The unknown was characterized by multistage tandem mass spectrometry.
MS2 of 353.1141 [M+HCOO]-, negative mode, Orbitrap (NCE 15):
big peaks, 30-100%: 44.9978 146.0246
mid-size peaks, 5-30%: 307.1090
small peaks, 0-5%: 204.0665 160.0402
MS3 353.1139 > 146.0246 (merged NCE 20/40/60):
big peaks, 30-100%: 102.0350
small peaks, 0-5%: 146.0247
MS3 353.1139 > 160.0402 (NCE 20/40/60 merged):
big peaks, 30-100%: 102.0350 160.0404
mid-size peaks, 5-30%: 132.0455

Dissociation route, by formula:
C19H17N2O5- -(C11H13NO3)-> C8H4NO2-
C19H17N2O5- -(C10H11NO3)-> C9H6NO2-
{"formula": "C18H16N2O3", "smiles": "N#Cc1cccc(C(=O)OCC(=O)NCCc2ccccc2)c1", "name": "2-oxo-2-(phenethylamino)ethyl 3-cyanobenzoate"}
